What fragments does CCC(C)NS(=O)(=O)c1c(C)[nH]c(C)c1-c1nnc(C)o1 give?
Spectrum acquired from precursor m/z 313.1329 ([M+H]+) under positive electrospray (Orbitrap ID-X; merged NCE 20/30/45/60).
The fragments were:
240.0434	999 [C9H10N3O3S+]
257.0701	954 [C9H13N4O3S+]
313.1331	931 [C13H21N4O3S+]
178.0974	422 [C9H12N3O+]
135.0549	402
192.0765	181
109.0392	148
138.0659	138
139.0737	120
169.0190	106
109.0757	94
67.0175	84
123.0550	84
70.0647	61 [C4H8N+]
107.0600	47
57.0444	47 [C2H5N2+]
